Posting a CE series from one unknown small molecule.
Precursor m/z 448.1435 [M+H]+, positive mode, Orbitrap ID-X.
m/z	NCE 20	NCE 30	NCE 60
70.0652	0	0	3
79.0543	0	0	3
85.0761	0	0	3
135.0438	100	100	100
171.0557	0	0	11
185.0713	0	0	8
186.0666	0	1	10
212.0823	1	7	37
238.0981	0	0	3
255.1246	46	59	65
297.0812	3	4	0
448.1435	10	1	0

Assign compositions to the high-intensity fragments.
255.1246 C14H15N4O+; 212.0823 C12H10N3O+; 171.0557 C10H7N2O+; 135.0438 C8H7O2+
Which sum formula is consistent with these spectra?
C23H21N5O3S
Best-matching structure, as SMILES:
S=C(NCc1ccc2c(c1)OCO2)N1CCN(c2ncnc3c2oc2ccccc23)CC1
Which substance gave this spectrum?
Amuvatinib
